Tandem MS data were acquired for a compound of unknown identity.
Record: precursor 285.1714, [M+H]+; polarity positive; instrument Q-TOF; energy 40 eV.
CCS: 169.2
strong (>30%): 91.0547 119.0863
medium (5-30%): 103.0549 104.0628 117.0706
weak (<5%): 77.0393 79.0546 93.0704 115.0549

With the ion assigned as [M+H]+, the free molecule has mass 285.1714 - 1.0073 = 284.1641.
17 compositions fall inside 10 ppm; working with C16H20N4O (+1.5 ppm; RDBE 9).
Fragment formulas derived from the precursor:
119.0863 C9H11+, loss of C7H10N4O
117.0706 C9H9+, loss of C7H12N4O
104.0628 C8H8+, loss of C8H13N4O
103.0549 C8H7+, loss of C8H14N4O
91.0547 C7H7+, loss of C9H14N4O; benzyl/tropylium
Verdict: CCc1ccc(CN(C(=O)c2n[nH]nc2C)C2CC2)cc1 (formula C16H20N4O).
